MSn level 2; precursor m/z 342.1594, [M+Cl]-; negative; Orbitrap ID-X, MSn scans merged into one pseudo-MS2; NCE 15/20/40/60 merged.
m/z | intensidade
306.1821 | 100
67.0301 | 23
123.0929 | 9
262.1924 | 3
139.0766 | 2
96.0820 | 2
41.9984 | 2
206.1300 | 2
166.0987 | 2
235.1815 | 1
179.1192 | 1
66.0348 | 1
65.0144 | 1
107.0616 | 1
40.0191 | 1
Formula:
C16H25N3O3
Key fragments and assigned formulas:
306.1821 C16H24N3O3-; 123.0929 C7H11N2-; 67.0301 C3H3N2-
Report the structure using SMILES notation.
CC(C)(C)n1cc(C(=O)NC2(C(=O)O)CCCCCC2)cn1
